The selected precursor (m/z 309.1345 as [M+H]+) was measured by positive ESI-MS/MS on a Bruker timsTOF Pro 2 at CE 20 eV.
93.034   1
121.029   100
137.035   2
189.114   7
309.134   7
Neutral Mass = 308.1273
Candidate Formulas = C17H16N4O2 (-0.3 ppm), C9H18ClFN8O (-1.3 ppm), C10H21N4O5P (+7.4 ppm), C12H22FN2O4P (-9.4 ppm); 37 CHNOPSFCl formulas within 10 ppm
Formula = C17H16N4O2
Smiles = N#Cc1ccc(N2CCN(C(=O)c3ccc(O)cc3)CC2)cn1
Name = 5-[4-(4-hydroxybenzoyl)piperazin-1-yl]pyridine-2-carbonitrile
